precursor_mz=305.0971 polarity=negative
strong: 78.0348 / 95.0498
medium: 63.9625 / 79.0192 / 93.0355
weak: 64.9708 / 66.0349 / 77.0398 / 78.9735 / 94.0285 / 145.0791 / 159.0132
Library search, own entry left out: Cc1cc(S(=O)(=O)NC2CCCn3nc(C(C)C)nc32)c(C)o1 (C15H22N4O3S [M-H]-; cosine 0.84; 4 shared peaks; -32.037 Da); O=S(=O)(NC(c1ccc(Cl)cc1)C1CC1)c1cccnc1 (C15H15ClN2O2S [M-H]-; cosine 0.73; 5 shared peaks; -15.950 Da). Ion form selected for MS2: [M-H]-. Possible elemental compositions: C15H18N2O3S (+1.8 ppm), C12H19FN2O4S (-1.9 ppm), C12H22ClF3OS (+3.8 ppm), C9H20F2N2O5S (-5.6 ppm), C8H18F3N4O3P (-8.1 ppm); 51 CHNOPSFCl formulas within 10 ppm. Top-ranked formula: C15H18N2O3S. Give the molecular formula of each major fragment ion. 95.0498 C6H7O-, 93.0355 C6H5O-, 79.0192 C5H3O-, 78.0348 C5H4N-, 63.9625 O2S-. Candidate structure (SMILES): Cc1cc(S(=O)(=O)NC(c2cccnc2)C2CC2)c(C)o1. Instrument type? Bruker timsTOF Pro 2. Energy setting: 60 eV. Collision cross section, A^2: 169.0.
